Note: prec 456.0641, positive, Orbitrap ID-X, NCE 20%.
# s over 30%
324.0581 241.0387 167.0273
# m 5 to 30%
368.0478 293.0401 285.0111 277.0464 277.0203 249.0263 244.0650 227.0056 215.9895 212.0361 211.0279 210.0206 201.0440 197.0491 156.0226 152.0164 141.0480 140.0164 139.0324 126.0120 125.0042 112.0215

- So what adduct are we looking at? [M+H]+
- Neutral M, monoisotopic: 455.0569
- Which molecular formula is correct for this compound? C16H17N5O7S2
- Exercise: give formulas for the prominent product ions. 324.0581 C12H14N5O2S2+; 241.0387 C8H9N4O3S+; 167.0273 C7H7N2OS+
- Any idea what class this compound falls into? Lactams / Beta lactams
- How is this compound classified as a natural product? Amino acids and Peptides > β-lactams > Cephalosporins
- What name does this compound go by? cefotaxime
- Output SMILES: CON=C(C(=O)NC1C(=O)N2C(C(=O)O)=C(COC(C)=O)CSC12)c1csc(N)n1
- Taxa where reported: Melodinus khasianus, Melodinus cochinchinensis
